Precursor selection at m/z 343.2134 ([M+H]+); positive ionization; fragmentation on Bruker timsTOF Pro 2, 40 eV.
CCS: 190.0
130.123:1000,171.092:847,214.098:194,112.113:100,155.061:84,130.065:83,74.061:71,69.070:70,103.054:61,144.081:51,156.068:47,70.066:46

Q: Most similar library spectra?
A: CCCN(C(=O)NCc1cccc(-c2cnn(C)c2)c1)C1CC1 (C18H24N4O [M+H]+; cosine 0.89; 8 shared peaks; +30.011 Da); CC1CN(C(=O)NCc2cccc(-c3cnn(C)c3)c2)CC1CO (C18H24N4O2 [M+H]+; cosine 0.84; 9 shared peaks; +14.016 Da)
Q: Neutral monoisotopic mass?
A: 342.2056
Q: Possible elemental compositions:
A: C19H26N4O2 (+1.6 ppm), C18H31ClN2O2 (-3.7 ppm), C12H31N4O5P (+8.5 ppm), C17H25F3N4 (+8.7 ppm); 33 CHNOPSFCl formulas within 10 ppm
Q: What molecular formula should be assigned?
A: C19H26N4O2
Q: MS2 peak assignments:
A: 214.098 C12H12N3O+; 171.092 C11H11N2+; 155.061 C10H7N2+; 130.123 C7H16NO+; 112.113 C7H14N+
Q: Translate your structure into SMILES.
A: O=C(NCc1cccc(-c2cnn(C)c2)c1)N1CCOC(C)(CC)C1
